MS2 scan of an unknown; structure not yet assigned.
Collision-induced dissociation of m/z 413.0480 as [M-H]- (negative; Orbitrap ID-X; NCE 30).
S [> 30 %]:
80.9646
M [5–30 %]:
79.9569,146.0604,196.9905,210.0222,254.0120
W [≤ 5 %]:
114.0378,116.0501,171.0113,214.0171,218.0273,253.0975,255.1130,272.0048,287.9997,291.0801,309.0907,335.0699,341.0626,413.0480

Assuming [M-H]-, what neutral mass results? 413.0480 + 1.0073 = 414.0553 Da.
Got 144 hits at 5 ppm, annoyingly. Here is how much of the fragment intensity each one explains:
C19H15ClN4O3S -0.2 ppm, 99%
C10H17ClFN8O3PS -0.4 ppm, 100%
C16H18N2O7S2 -0.6 ppm, 100%
C14H12F2N6O5S -1.3 ppm, 98%
Equal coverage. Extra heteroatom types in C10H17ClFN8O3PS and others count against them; C16H18N2O7S2 stands (-0.6 ppm, RDBE 9).
Fragment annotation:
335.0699 C15H15N2O5S-, loss of CH2O2S
254.0120 C10H8NO5S-, loss of C6H9NO2S
210.0222 C9H8NO3S-, loss of C7H9NO4S
196.9905 C8H5O4S-, loss of C8H12N2O3S
146.0604 C9H8NO-, loss of C7H9NO6S2
80.9646 HO3S-, loss of C16H16N2O4S
79.9569 O3S-, loss of C16H17N2O4S; SO3 radical anion
Pieces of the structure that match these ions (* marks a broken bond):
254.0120 *C(=O)C(*)NC(=O)C(c1ccccc1)S(=O)(=O)O
196.9905 *C(=O)C(c1ccccc1)S(=O)(=O)O
80.9646 *S(=O)(=O)O
79.9569 *S(=O)(=O)O
The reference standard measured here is Sulbenicillin, C16H18N2O7S2, CC1(C)SC2C(NC(=O)C(c3ccccc3)S(=O)(=O)O)C(=O)N2C1C(=O)O.
Which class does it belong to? Amino acids, peptides, and analogues
